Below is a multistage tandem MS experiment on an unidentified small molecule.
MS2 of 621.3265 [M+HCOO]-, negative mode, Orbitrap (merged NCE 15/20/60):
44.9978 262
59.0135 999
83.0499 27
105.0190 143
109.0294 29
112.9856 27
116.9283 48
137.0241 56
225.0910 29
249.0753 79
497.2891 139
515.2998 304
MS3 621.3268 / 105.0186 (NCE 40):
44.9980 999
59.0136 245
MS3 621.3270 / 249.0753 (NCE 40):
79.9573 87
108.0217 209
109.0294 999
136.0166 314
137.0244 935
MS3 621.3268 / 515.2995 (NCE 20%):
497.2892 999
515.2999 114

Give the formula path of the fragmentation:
C33H49O11-, minus C20H36O6 gives C13H13O5-
C33H49O11-, minus C3H6O4 gives C30H43O7-
1. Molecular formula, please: C32H48O9
2. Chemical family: Lipids and lipid-like molecules > Steroids and steroid derivatives > Steroid lactones
3. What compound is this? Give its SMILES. COC1CC(OC2CCC3(C)C(CCC4C3CCC3(C)C(C5=CC(=O)OC5)C(OC(C)=O)CC43O)C2)OC(C)C1O
4. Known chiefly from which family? Apocynaceae
